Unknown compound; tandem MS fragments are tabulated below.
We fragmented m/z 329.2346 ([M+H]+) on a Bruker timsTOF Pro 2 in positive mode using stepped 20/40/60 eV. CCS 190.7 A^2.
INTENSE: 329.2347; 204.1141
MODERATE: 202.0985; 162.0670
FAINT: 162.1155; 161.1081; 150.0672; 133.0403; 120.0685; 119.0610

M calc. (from [M+H]+): 329.2346 - 1.0073 = 328.2273 Da
My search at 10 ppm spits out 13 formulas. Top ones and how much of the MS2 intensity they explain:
C11H30ClFN8 +2.2 ppm, 11%
C19H28N4O +3.1 ppm, 99%
C9H26F2N10O +4.3 ppm, 81%
C12H25FN10 +7.8 ppm, 5%
On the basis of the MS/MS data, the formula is C19H28N4O (+3.1 ppm; 8 rings and double bonds).
Identify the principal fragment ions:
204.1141 C11H14N3O+, loss of C8H15N
202.0985 C11H12N3O+, loss of C8H17N
162.0670 C8H8N3O+, loss of C11H21N
Each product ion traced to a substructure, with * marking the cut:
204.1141 *C(=O)NCc1ccc(N2CCCC2)nc1
202.0985 *C(=O)NCc1ccc(N2CCCC2)nc1
The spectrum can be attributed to 3-cyclopentyl-3-cyclopropyl-1-{[6-(pyrrolidin-1-yl)pyridin-3-yl]methyl}urea, C19H28N4O, C1CC1N(C(=O)NCc1ccc(N2CCCC2)nc1)C1CCCC1.
A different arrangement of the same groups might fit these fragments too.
